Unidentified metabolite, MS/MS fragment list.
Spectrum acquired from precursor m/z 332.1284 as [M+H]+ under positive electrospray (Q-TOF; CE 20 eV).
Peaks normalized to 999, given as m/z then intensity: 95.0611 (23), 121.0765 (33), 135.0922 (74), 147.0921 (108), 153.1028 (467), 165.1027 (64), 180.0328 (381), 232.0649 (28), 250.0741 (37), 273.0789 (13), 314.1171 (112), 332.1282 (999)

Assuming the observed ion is [M+H]+, M is 332.1284 - 1.0073 = 331.1211 Da.
Of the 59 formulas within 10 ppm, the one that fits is C16H18ClN5O (+3.4 ppm, RDBE 10).
Fragments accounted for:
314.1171 C16H17ClN5+, loss of water (H2O)
250.0741 C12H13ClN3O+, loss of C4H6N2
180.0328 C8H7ClN3+, loss of C8H12N2O
165.1027 C9H13N2O+, loss of C7H6ClN3
153.1028 C8H13N2O+, loss of C8H6ClN3
147.0921 C9H11N2+, loss of C7H8ClN3O
135.0922 C8H11N2+, loss of C8H8ClN3O
121.0765 C7H9N2+, loss of C9H10ClN3O
Suggested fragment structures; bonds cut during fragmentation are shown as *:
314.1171 *CC1CN(c2ncc(Cl)c(C)c2C#N)CC1c1cnn(C)c1
250.0741 *C1CN(c2ncc(Cl)c(C)c2C#N)CC1CO
165.1027 *CC(CO)C(C*)c1cnn(C)c1
Formula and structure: C16H18ClN5O; Cc1c(Cl)cnc(N2CC(CO)C(c3cnn(C)c3)C2)c1C#N
